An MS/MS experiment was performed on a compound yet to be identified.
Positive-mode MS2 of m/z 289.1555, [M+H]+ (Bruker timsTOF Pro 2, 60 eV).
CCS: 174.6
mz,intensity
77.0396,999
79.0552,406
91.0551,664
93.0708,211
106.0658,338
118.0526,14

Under [M+H]+, neutral M equals 289.1555 - 1.0073 = 288.1482 Da.
Mass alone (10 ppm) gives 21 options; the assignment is C16H20N2O3, error +2.9 ppm, RDBE 8.
Fragments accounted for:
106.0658 C7H8N+, loss of C9H13NO3
93.0708 C7H9+, loss of C9H12N2O3
91.0551 C7H7+, loss of C9H14N2O3
79.0552 C6H7+, loss of C10H14N2O3
77.0396 C6H5+, loss of C10H16N2O3
Annotated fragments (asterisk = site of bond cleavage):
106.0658 *c1cccc(CC)n1
93.0708 *C1CC2CC(*)C2C1
91.0551 *C1CC2CC(*)C2C1
We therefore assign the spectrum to CCc1cccc(C(=O)NC2CC3CC(C(=O)O)CC32)n1, a compound of formula C16H20N2O3.
